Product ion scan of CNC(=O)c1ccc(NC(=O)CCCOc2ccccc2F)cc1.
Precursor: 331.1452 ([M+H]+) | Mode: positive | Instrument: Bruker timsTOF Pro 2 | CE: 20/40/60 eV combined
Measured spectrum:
- Medium (5-30%): 121.0765, 151.0870, 177.0665, 92.0501, 149.0722, 191.0822, 160.0397, 300.1036, 162.0921
- Tall (>30%): 219.1135, 331.1462, 120.0449
